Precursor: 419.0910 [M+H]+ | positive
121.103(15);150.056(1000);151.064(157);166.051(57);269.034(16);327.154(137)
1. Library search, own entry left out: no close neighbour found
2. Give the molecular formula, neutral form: C19H18N2O7S
3. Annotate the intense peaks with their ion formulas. 151.064 C8H9NO2+, 150.056 C8H8NO2+
4. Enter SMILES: O=C(O)C1CC(=O)N(c2ccc(S(=O)(=O)Nc3ccc4c(c3)OCCO4)cc2)C1
5. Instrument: Bruker timsTOF Pro 2
6. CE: 20 eV
7. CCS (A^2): 204.1
